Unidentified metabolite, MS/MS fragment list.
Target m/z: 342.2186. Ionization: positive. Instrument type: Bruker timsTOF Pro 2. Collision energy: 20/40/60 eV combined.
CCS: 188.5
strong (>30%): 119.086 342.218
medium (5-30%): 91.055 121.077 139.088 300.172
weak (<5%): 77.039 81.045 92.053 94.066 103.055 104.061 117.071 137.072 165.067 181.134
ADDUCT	[M+H]+
FRAGMENTS	300.172 C17H22N3O2+, 165.067 C8H9N2O2+, 139.088 C7H11N2O+, 121.077 C7H9N2+, 119.086 C9H11+, 117.071 C9H9+, 94.066 C6H8N+, 91.055 C7H7+
NEUTRAL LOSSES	C3H6 (propene) to 300.172
FORMULA	C20H27N3O2
RDBE	9
GROUPS	amide, benzene ring, pyrazole
SMILES	c1cc(C2OCCC2C(=O)NCc2ccc(C)cc2C)n(C(C)C)n1
